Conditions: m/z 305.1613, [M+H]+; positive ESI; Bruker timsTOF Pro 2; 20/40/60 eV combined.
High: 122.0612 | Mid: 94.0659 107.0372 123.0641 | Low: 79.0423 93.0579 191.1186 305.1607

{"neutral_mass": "304.1535", "formula": "C15H20N4O3", "groups": "amide, pyrazole", "smiles": "CCc1[nH]ccc1C(=O)NC1COCC1Oc1cnn(C)c1"}
